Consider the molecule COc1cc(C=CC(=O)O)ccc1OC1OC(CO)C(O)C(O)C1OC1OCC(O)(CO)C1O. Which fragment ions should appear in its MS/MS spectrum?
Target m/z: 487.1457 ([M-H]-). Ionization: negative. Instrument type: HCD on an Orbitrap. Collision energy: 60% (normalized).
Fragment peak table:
{134.0371, 100%} <C8H6O2->
{178.0267, 63%} <C9H6O4->
{149.0605, 28%} <C9H9O2->
{193.0500, 25%} <C10H9O4->
{137.0242, 6%} <C7H5O3->
{59.0135, 3%} <C2H3O2->
